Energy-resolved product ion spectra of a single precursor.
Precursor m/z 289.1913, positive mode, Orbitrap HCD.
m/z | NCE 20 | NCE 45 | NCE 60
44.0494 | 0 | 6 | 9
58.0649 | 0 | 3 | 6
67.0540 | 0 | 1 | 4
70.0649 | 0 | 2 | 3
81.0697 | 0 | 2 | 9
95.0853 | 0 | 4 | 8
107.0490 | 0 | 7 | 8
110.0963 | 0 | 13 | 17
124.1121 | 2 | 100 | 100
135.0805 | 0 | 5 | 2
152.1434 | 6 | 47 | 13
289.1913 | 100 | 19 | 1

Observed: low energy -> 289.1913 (C17H25N2O2+) base peak; high energy -> 124.1121 (C8H14N+) base peak.
- What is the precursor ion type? [M+H]+
- Composition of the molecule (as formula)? C17H24N2O2
- What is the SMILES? NC(=O)c1ccc(OCCCN2CC3CCCC3C2)cc1
